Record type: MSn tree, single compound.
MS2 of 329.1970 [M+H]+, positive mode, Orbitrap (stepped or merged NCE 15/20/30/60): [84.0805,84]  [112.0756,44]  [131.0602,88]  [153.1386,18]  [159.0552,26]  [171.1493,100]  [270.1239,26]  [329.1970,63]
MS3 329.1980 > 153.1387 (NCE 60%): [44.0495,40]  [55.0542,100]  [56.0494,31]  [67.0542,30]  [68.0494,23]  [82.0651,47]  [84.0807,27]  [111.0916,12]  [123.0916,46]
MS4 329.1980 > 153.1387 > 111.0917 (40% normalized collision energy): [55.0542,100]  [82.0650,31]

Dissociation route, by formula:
C18H25N4O2+ -(C9H8N2O2)-> C9H17N2+ -(C3H6)-> C6H11N2+
1. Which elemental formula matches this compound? C18H24N4O2
2. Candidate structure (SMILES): CCCNC(=O)C1CCCN(C(=O)Cc2ccc3cn[nH]c3c2)C1
